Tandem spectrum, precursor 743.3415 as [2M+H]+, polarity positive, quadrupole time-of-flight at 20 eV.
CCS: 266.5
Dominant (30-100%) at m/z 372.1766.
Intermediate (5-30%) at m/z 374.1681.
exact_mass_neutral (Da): 371.1667. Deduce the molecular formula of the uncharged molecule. C20H25N3O2S. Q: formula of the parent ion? C40H51N6O4S2+.
